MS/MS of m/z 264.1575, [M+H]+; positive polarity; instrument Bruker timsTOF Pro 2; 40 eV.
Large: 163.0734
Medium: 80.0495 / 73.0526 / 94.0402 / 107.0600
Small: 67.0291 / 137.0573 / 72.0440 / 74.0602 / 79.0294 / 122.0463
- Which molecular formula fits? C11H17N7O
- Proposed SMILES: CC(Nc1ccc2nnnn2n1)C(=O)NC(C)(C)C
